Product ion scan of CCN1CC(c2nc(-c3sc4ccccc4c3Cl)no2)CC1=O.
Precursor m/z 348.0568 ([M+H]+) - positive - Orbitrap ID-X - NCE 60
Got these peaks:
Strong: 84.045
Medium: 112.076,56.050,58.065,84.081,41.039
